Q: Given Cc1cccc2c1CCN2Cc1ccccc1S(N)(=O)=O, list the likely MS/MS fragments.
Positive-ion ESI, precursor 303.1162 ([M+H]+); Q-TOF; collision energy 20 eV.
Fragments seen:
strong (>30%): 303.117 133.089
medium (5-30%): 286.090 222.128 207.105 132.081
weak (<5%): 268.079 220.113
